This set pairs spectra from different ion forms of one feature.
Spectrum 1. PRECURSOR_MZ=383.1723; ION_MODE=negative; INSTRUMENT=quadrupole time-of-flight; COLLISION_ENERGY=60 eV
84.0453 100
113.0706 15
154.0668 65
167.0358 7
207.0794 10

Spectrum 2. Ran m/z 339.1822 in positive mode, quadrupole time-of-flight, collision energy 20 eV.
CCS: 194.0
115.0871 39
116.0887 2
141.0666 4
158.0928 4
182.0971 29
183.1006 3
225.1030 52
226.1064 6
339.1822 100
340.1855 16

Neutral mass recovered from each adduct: 338.1741 from 383.1723 as [M+HCOO]-; 338.1749 from 339.1822 as [M+H]+.
Formula	C19H22N4O2
Fragments	from the [M+HCOO]- precursor, 154.0668 C11H8N-; 113.0706 C5H9N2O-; 84.0453 C4H6NO-
Smiles	CC(=O)NC1CN(C(=O)NC(C)c2ccc(-c3ccncc3)cc2)C1
Name	3-acetamido-N-{1-[4-(pyridin-4-yl)phenyl]ethyl}azetidine-1-carboxamide
